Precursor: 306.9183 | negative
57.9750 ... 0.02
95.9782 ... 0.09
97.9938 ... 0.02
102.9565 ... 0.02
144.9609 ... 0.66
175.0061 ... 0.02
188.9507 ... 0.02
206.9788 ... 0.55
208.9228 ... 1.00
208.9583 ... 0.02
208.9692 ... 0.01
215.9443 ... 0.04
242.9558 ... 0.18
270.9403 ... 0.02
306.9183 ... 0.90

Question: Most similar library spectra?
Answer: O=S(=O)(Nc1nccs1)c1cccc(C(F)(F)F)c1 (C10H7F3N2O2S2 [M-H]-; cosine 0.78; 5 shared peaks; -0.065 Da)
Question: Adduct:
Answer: [M-H]-
Question: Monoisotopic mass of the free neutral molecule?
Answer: 307.9248
Question: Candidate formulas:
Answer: C10HClF3O4P (+0.9 ppm), C7Cl2F2N6S (+1.8 ppm), C6F4O8S (+1.9 ppm), C9H6Cl2N2O2S2 (+2.6 ppm); 16 CHNOPSFCl formulas within 5 ppm
Question: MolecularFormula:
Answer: C9H6Cl2N2O2S2
Question: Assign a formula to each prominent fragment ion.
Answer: 208.9228 C6H3Cl2O2S-
Question: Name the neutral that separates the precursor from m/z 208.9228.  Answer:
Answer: C3H2N2S
Question: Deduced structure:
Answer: O=S(=O)(Nc1nccs1)c1cc(Cl)ccc1Cl
Question: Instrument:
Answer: Orbitrap ID-X
Question: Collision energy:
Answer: NCE 20/30/60 merged
